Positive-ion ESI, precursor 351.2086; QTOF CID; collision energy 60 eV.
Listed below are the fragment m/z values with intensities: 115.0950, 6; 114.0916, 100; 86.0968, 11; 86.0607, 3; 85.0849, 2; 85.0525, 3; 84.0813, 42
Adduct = [M+H]+
Formula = C19H27FN2O3
Name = 1-(4-ethylmorpholine-3-carbonyl)-4-[(3-fluorophenyl)methyl]piperidin-4-ol
Smiles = CCN1CCOCC1C(=O)N1CCC(O)(Cc2cccc(F)c2)CC1
